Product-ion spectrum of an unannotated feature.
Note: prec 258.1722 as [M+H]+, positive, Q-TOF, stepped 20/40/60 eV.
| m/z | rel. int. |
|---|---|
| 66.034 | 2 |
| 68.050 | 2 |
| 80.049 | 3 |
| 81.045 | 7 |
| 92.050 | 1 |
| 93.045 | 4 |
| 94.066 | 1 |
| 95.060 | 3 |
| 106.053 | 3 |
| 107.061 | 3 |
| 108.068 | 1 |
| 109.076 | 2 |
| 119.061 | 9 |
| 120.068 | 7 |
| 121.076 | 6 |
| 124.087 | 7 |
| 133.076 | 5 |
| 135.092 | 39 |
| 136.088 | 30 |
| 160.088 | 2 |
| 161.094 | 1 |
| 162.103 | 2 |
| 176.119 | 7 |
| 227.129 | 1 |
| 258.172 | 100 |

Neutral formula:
C14H19N5
Candidate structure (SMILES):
Cc1cc(N(C)CC2CCc3nccn3C2)ncn1
